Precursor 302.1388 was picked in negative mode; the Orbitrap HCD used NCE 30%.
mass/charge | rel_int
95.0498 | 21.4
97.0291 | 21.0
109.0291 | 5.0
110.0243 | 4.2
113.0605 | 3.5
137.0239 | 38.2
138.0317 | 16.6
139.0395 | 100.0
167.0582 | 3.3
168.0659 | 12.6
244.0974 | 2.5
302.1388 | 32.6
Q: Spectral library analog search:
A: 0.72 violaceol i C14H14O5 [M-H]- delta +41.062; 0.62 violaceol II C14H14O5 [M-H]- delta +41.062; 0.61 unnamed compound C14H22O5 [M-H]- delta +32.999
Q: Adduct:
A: [M-H]-
Q: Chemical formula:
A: C17H21NO4
Q: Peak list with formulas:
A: 168.0659 C8H10NO3-; 167.0582 C8H9NO3-; 139.0395 C7H7O3-; 138.0317 C7H6O3-; 137.0239 C7H5O3-; 113.0605 C6H9O2-; 109.0291 C6H5O2-; 95.0498 C6H7O-
Q: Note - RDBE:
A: 8
Q: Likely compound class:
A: Benzene and substituted derivatives / Phenethylamines
Q: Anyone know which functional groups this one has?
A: phenol, alcohol, secondary amine, benzene ring
Q: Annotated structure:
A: C(c1ccc(O)cc1)C(C)NCC(O)c1cc(O)cc(O)c1
Q: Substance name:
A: fenoterol
